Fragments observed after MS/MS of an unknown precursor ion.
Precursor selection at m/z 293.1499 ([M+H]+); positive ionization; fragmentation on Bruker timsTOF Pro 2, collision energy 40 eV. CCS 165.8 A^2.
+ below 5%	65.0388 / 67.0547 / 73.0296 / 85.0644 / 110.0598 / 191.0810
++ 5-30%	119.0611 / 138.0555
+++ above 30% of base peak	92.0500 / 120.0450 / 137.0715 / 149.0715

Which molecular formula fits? C15H20N2O4. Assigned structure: c1ccc(C)nc1C(=O)N(CCC(=O)O)C1CCOCC1. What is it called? 3-[1-(6-methylpyridin-2-yl)-N-(oxan-4-yl)formamido]propanoic acid.
